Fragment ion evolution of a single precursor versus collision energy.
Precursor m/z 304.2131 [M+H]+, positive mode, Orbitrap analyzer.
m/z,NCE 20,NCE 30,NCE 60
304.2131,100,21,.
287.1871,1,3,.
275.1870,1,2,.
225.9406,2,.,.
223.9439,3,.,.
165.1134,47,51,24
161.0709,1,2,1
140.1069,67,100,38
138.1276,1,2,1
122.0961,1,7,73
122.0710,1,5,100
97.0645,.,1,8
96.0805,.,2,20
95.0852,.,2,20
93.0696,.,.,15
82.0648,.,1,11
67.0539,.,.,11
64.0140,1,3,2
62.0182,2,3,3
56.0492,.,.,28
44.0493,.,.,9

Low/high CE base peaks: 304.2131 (C16H26N5O+) / 122.0710 (C6H8N3+).
1. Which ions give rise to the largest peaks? 165.1134 C8H13N4+; 140.1069 C8H14NO+; 122.0961 C8H12N+; 122.0710 C6H8N3+; 96.0805 C6H10N+; 95.0852 C7H11+; 93.0696 C7H9+; 82.0648 C5H8N+
2. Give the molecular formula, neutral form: C16H25N5O
3. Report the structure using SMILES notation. O=C(CCC1CCNCC1)N1CCN(c2cnccn2)CC1
